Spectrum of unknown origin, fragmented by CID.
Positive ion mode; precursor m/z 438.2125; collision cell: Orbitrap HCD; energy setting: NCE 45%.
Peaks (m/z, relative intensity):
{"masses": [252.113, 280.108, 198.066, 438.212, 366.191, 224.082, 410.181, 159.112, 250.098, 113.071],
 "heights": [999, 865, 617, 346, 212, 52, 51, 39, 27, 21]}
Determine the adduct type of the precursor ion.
[M+H]+
Elemental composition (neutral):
C23H27N5O4
What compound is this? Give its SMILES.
c12ccccc1oc1c(N3CCC(C(=O)N4CCN(C(=O)OCC)CC4)CC3)ncnc12
